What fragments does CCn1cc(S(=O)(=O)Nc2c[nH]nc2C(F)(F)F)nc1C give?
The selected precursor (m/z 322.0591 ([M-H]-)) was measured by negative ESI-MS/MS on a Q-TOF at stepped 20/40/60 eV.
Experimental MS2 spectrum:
abundant (over 30%): m/z 109.078 [C6H9N2-], 173.039 [C6H9N2O2S-], 322.060 [C10H11F3N5O2S-]
less abundant (5 to 30%): m/z 149.020, 302.054 [C10H10F2N5O2S-]
Collision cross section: 158.1
